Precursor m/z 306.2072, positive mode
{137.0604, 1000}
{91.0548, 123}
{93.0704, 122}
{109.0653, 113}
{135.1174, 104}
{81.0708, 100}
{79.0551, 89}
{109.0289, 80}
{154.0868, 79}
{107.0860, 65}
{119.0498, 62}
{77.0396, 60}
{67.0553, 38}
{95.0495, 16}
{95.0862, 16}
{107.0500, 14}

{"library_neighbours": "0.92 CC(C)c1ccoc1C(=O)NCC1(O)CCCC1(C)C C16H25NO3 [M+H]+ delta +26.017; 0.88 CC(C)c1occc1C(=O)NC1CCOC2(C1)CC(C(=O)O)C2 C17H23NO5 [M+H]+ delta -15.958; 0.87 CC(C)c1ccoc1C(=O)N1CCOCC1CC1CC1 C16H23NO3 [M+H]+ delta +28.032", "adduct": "[M+H]+", "neutral_mass": "305.1991", "formula": "C18H27NO3", "groups": "amide; furan", "smiles": "CC(C)c1ccoc1C(=O)NCC1CCC2(CCCCC2)O1", "instrument": "Bruker timsTOF Pro 2", "collision_energy": "40 eV", "ccs": "174.6"}
